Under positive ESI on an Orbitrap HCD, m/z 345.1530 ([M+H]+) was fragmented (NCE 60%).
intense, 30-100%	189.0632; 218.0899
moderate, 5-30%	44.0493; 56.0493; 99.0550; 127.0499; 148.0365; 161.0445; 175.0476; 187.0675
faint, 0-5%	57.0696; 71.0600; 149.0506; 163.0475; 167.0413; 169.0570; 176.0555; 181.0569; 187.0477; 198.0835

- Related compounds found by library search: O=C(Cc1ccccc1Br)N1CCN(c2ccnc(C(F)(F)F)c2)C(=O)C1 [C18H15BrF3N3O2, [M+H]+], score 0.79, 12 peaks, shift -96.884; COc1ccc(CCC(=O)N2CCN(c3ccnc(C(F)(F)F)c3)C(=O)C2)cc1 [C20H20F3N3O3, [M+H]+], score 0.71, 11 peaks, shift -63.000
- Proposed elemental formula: C15H19F3N4O2
- Molecular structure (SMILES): CC(C)CNC(=O)N1CCN(c2ccnc(C(F)(F)F)c2)C(=O)C1
